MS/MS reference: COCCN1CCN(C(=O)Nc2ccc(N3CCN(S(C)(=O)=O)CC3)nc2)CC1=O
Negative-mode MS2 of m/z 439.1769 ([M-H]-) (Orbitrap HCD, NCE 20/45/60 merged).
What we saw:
TALL [over 30%]: 439.1765 [C18H27N6O5S-], 157.0976 [C7H13N2O2-], 125.0715 [C6H9N2O-] | MEDIUM [5 to 30%]: 120.0119 [C3H6NO2S-], 160.0510, 82.0293 [C4H4NO-], 203.0932, 78.9854 [CH3O2S-], 41.9981 [CNO-], 61.9878, 93.9963 [CH4NO2S-], 281.0706 [C11H13N4O3S-]
